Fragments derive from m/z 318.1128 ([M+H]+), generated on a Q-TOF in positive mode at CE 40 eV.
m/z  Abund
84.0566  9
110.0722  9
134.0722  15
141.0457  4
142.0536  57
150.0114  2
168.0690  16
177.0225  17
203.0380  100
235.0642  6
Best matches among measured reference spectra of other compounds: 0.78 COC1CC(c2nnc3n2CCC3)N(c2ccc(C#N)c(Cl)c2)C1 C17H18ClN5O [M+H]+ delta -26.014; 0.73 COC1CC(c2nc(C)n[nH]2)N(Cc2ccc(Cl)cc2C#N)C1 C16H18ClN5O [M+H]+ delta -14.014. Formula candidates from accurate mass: C20H15NO3 (+1.0 ppm), C12H19N3O5S (+3.1 ppm), C15H16ClN5O (+3.7 ppm), C12H20ClN5OS (-6.9 ppm), C9H23N3O5S2 (-7.5 ppm); 53 CHNOPSFCl formulas within 10 ppm. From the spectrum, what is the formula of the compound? C15H16ClN5O. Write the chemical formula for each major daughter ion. 203.0380 C11H8ClN2+, 177.0225 C9H6ClN2+, 168.0690 C11H8N2+. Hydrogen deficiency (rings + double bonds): 10. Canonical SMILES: COC1CC(c2nc(C)n[nH]2)N(c2ccc(C#N)c(Cl)c2)C1.
